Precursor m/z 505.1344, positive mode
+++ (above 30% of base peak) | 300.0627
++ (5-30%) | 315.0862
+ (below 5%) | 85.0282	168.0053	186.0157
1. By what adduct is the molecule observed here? [M+H]+
2. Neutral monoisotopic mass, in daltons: 504.1268
3. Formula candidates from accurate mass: C14H28ClF3N4O8S (+0.5 ppm), C24H24O12 (+0.7 ppm), C25H23ClF2N2O5 (+1.5 ppm); 260 CHNOPSFCl formulas within 5 ppm
4. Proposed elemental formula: C24H24O12
5. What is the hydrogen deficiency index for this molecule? 13
6. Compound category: Phenylpropanoids and polyketides > Flavonoids
7. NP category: Shikimates and Phenylpropanoids / Flavonoids / Flavones
8. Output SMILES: COC(=O)C1OC(Oc2cc3oc(-c4ccc(OC)cc4)cc(=O)c3c(O)c2OC)C(O)C(O)C1O
9. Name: Comanthosid A
10. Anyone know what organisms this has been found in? Comanthosphace japonica
11. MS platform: Orbitrap ID-X
12. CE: NCE 60%
